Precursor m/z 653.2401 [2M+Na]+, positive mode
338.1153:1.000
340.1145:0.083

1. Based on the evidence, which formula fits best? C13H21N3O4S
2. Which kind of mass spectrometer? Bruker timsTOF Pro 2
3. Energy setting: 40 eV
4. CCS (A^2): 265.7
